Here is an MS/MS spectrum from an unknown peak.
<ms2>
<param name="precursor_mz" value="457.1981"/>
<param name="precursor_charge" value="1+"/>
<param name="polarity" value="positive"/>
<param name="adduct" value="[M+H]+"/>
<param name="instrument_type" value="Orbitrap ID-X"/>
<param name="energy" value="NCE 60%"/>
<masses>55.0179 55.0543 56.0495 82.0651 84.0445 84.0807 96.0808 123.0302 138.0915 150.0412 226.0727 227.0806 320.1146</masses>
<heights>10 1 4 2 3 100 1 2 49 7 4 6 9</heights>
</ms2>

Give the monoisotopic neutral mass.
456.1910
Precursor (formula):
C25H25N6O3+
Peak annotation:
138.0915 C8H12NO+, 84.0807 C5H10N+, 55.0179 C3H3O+
Any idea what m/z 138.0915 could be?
C8H12NO+
For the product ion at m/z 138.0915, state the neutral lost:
C17H13N5O2
Any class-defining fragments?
84.0807 = tetrahydropyridinium (piperidine type)
Which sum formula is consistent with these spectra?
C25H24N6O3
In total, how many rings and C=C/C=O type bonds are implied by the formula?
17
Identify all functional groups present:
amide, aniline nitrogen, benzene ring, piperidine, imidazole, pyrimidine
Which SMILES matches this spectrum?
C=CC(=O)N1CCCC(n2c(=O)n(-c3ccc(Oc4ccccc4)cc3)c3c(N)ncnc32)C1
